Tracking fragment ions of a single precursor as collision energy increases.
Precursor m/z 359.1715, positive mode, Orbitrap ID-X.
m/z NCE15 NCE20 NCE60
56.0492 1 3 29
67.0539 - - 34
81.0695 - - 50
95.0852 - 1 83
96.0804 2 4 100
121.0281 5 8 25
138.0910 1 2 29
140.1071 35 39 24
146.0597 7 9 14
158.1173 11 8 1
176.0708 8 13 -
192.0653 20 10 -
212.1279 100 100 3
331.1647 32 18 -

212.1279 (C11H18NO3+) rules the low-energy spectrum, and 96.0804 (C6H10N+) rules the high-energy one.
1. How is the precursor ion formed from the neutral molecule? [M+H]+
2. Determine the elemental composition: C18H22N4O4
3. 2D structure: O=C(O)CCC1CCCN(C(=O)CCn2nnc3ccccc3c2=O)C1
